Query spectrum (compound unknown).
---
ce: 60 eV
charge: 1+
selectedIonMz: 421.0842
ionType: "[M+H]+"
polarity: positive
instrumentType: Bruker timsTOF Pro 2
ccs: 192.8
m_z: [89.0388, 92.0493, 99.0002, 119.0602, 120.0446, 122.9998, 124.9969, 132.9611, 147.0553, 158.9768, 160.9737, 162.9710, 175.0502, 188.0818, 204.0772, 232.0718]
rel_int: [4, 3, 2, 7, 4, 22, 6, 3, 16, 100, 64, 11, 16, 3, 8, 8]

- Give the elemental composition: C19H18Cl2N4O3
- SMILES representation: Cc1c(C(=O)N(C)Cc2cccc(Cl)c2Cl)cnc2c1c(=O)n(C)c(=O)n2C
